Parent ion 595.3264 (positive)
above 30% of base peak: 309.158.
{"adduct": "[2M+Na]+", "neutral_mass": "286.1681", "formula": "C17H22N2O2", "rdbe": "8", "instrument": "Bruker timsTOF Pro 2", "collision_energy": "40 eV", "ccs": "247.0"}
